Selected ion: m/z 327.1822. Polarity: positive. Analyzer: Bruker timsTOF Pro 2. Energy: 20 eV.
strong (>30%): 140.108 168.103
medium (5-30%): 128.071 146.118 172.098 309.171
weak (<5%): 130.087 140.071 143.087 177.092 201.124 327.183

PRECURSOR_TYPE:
[M+H]+
Deduce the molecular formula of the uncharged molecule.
C18H22N4O2
What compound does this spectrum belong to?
3-methyl-2-(2-oxopyrrolidin-1-yl)-N-(1-phenyl-1H-pyrazol-3-yl)butanamide
SMILES:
c1cccc(-n2ccc(NC(=O)C(C(C)C)N3CCCC3=O)n2)c1
